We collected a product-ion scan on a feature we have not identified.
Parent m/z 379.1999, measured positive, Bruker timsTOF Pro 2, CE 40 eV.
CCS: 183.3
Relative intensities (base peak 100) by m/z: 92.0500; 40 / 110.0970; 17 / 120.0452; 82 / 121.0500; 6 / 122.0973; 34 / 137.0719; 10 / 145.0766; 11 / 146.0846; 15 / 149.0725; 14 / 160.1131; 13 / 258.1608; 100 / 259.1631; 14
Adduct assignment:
[M+H]+
Molecular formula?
C19H22N8O
Translate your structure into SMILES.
Cc1cnccc1C(=O)NCC12CCCC1CN(c1ccc3nnnn3n1)C2
